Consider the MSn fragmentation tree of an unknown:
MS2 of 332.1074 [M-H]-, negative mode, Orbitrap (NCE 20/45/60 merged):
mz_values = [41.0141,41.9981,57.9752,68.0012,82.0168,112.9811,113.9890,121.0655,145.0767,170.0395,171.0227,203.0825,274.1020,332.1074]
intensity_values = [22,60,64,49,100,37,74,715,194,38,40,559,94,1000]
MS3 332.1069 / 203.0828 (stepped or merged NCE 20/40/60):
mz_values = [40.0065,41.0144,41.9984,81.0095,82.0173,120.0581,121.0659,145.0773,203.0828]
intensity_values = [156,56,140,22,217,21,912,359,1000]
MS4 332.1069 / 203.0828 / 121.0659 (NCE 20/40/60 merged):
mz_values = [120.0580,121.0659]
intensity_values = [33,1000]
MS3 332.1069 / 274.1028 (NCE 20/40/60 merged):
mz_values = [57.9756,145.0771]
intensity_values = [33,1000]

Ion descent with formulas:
C16H18N3O3S-, minus C2H2O2 gives C14H16N3OS-
formula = C16H19N3O3S
smiles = C(=O)(COc1c(C)cccc1C)Nc1nnc(C2CCCO2)s1
name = 2-(2,6-dimethylphenoxy)-N-(5-tetrahydro-2-furanyl-1,3,4-thiadiazol-2-yl)acetamide
